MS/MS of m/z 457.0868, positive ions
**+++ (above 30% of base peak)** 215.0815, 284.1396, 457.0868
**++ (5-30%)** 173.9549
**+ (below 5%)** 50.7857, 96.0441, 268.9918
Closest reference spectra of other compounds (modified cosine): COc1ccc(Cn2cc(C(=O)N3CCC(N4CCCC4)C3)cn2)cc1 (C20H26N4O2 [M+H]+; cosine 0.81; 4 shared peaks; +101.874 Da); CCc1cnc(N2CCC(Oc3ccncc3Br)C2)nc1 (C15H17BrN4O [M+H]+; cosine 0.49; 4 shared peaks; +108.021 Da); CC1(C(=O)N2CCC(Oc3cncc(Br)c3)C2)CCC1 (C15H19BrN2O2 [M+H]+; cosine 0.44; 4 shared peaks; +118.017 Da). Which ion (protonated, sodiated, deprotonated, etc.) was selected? [M+H]+. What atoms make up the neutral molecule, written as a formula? C21H21BrN4O3. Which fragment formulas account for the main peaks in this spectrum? 284.1396 C16H18N3O2+, 215.0815 C12H11N2O2+, 173.9549 C5H5BrNO+. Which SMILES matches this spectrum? COc1cccc(-c2cc(C(=O)N3CCC(Oc4ncccc4Br)C3)n(C)n2)c1. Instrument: Orbitrap ID-X. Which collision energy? 20% (normalized).
